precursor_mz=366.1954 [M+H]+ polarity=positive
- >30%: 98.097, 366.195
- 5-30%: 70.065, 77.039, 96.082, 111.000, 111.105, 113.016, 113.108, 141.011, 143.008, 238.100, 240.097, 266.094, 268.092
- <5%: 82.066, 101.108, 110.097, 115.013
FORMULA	C19H28ClN3O2
PRECURSOR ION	C19H29ClN3O2+
DIAGNOSTIC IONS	77.039 = phenyl
RDBE	7
NAME	2-(2-chlorophenoxy)-1-{4-[(4-methylpiperazin-1-yl)methyl]piperidin-1-yl}ethan-1-one
SMILES	CN1CCN(CC2CCN(C(=O)COc3ccccc3Cl)CC2)CC1
INSTRUMENT	Bruker timsTOF Pro 2
COLLISION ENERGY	stepped 20/40/60 eV
CCS	178.5
